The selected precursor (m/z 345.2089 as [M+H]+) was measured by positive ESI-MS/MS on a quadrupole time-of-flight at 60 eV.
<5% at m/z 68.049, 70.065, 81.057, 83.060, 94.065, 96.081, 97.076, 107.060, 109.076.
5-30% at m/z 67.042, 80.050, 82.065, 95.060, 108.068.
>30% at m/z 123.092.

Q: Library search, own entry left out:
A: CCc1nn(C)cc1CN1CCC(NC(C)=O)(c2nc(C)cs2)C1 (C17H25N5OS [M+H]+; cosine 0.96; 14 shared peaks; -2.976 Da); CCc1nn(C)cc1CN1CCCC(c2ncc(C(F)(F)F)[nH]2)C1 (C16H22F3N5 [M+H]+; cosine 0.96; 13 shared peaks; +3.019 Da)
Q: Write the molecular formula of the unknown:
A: C19H25FN4O
Q: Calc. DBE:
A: 9
Q: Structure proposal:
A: CCc1nn(C)cc1CN1CCC(NC(=O)c2ccccc2F)CC1
Q: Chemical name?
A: N-{1-[(3-ethyl-1-methyl-1H-pyrazol-4-yl)methyl]piperidin-4-yl}-2-fluorobenzamide
